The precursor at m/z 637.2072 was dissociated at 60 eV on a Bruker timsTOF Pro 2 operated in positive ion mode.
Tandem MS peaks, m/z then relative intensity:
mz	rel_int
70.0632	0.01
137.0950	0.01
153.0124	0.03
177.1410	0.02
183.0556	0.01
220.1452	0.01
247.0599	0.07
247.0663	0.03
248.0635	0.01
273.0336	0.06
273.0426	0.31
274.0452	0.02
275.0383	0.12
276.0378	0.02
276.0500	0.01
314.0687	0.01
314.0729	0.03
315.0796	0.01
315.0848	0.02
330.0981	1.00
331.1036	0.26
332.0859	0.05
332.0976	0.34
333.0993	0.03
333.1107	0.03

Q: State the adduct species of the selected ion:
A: [2M+Na]+
Q: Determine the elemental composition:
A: C15H18ClN3O2
Q: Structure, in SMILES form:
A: O=C(NC1CC1)NC1CCCN(c2ccccc2Cl)C1=O
